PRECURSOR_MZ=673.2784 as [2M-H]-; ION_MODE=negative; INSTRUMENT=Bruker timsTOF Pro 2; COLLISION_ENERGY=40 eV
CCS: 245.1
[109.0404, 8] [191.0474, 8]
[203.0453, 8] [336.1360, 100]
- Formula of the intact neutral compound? C19H19N3O3
- Functional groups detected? amide, lactam, benzene ring, pyridine
- Tentative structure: O=C(Nc1cnccc1O)C1CC(=O)N(c2ccc3c(c2)CCC3)C1
